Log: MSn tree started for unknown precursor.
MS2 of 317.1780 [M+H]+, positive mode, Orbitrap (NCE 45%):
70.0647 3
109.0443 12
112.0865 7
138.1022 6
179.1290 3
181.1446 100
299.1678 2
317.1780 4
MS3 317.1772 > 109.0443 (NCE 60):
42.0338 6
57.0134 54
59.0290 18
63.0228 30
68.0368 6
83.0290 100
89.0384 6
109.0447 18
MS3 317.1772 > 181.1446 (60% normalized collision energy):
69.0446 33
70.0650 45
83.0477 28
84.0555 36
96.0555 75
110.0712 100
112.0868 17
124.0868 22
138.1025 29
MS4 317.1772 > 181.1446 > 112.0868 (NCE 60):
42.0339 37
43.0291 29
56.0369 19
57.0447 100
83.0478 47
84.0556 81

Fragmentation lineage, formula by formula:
C17H22FN4O+ -(C10H16N4O)-> C7H6F+
C17H22FN4O+ -(C8H5FO)-> C9H17N4+ -(C4H7N)-> C5H10N3+
FORMULA	C17H21FN4O
SMILES	c1cc(F)ccc1CC(=O)N1CCN(c2nccn2CC)CC1
